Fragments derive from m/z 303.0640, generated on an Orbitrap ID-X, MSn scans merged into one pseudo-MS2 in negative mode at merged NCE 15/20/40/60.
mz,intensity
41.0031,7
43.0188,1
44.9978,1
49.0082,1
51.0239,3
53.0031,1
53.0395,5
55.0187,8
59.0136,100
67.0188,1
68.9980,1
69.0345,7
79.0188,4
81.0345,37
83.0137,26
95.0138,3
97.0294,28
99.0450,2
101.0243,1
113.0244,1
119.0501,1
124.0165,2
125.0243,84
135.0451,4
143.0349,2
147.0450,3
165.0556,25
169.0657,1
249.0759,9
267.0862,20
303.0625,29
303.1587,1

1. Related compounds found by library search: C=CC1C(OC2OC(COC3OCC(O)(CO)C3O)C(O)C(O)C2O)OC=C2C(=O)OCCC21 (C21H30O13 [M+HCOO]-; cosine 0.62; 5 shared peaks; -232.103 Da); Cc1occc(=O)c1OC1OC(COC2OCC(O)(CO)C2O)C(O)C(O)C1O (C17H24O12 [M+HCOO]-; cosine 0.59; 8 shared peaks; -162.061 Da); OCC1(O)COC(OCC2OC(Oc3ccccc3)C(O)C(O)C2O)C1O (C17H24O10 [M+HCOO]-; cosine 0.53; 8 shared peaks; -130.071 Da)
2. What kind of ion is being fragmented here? [M+Cl]-
3. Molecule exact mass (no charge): 268.0947
4. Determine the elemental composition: C13H16O6
5. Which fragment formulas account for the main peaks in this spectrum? 125.0243 C6H5O3-, 97.0294 C5H5O2-, 83.0137 C4H3O2-, 81.0345 C5H5O-, 59.0136 C2H3O2-
6. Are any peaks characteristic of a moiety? 59.0136 = acetate or sugar cross-ring ion
7. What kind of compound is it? Gamma butyrolactones
8. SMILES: O=C1CC(O)C(C(O)C(O)C(O)c2ccccc2)O1
9. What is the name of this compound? (4R,5S)-4-hydroxy-5-[(1S,2R,3R)-1,2,3-trihydroxy-3-phenylpropyl]oxolan-2-one
10. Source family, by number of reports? Annonaceae
